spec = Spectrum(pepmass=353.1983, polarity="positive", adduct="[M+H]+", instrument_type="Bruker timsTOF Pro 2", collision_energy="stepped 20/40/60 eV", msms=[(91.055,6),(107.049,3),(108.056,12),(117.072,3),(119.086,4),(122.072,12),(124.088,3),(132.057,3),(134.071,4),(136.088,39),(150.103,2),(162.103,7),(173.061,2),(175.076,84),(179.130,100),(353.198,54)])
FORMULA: C20H24N4O2
SMILES: O=C(c1ccc2c(c1O)CCCC2)N1CCCN(c2cccnn2)CC1
